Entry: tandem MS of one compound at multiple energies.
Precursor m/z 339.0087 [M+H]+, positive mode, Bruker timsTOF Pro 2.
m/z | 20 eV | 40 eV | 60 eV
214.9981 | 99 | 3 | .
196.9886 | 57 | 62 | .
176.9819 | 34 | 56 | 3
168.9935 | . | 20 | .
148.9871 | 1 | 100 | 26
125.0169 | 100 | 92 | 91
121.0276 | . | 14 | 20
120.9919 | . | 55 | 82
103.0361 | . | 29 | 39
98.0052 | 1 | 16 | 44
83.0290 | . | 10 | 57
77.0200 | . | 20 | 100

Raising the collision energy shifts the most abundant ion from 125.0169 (C5H5N2S+) to 77.0200 (C3H3F2+).
Q: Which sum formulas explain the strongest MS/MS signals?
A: 168.9935 C5H4F3OS+, 148.9871 C5H3F2OS+, 125.0169 C5H5N2S+, 103.0361 C5H5F2+, 77.0200 C3H3F2+
Q: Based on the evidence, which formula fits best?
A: C11H9F3N2O3S2
Q: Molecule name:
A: 3-[3-(thiophen-3-yl)-1,2,4-oxadiazol-5-yl]-4-(trifluoromethyl)-1lambda6-thiolane-1,1-dione
Q: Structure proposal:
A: O=S1(=O)CC(c2nc(-c3ccsc3)no2)C(C(F)(F)F)C1
